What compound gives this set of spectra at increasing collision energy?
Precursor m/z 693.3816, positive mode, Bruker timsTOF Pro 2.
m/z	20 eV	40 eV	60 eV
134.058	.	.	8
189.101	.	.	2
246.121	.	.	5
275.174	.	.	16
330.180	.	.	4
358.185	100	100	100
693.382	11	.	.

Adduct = [2M+Na]+
Formula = C16H25N5O3
Name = N-(4,4-diethyl-2-oxopyrrolidin-3-yl)-1-(oxan-4-yl)-1H-1,2,3-triazole-4-carboxamide
Smiles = CCC1(CC)CNC(=O)C1NC(=O)c1cn(C2CCOCC2)nn1
